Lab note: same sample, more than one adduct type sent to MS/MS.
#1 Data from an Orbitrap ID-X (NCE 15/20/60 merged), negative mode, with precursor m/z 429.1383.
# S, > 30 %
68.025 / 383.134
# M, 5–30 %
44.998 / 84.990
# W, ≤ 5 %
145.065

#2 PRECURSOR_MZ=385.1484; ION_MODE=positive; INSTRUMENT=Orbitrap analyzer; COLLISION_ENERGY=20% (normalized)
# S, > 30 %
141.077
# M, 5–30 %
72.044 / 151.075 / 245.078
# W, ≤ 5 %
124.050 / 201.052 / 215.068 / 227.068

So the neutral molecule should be 384.1401 from 429.1383 as [M+HCOO]-, 384.1411 from 385.1484 as [M+H]+.
formula: C17H19F3N4O3
fragments: from the [M+H]+ precursor, 245.078 C12H12F3O2+, 141.077 C5H9N4O+, 72.044 C3H6NO+
smiles: O=C(CCn1ccnn1)NC1(c2cccc(OC(F)(F)F)c2)CCOCC1
